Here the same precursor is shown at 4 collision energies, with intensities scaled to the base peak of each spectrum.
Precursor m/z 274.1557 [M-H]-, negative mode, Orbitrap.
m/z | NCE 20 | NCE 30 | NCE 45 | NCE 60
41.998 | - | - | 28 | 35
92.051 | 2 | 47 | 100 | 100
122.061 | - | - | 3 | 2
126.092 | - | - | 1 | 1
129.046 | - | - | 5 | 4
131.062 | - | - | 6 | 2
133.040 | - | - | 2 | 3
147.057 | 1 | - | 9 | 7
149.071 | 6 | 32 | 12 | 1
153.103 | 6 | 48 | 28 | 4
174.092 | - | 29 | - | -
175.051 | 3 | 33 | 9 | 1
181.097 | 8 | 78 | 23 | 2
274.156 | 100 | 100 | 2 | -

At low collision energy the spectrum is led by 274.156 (C15H20N3O2-); at high energy, 92.051 (C6H6N-) takes over.
Fragments	181.097 C9H13N2O2-; 175.051 C9H7N2O2-; 153.103 C8H13N2O-; 149.071 C8H9N2O-; 92.051 C6H6N-; 41.998 CNO-
Formula	C15H21N3O2
Smiles	Cc1ncccc1C(=O)NCC(=O)NC1CCCCC1
